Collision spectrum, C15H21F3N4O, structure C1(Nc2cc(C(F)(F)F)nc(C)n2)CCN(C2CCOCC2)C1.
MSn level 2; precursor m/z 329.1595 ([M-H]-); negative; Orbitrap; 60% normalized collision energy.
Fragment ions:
Low (<5%): 149.0328,299.1479
Mid (5-30%): 65.0139,175.0482,245.1008,271.1167,329.1587
High (>30%): 176.0432,202.0588
